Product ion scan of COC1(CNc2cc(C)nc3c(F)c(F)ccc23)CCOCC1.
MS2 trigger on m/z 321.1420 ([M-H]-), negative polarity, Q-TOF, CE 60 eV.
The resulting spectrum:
153.027:330 158.041:43 178.047:266 191.043:84 192.051:66 192.063:74 193.059:999 243.074:108
Ion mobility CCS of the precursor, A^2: 177.7
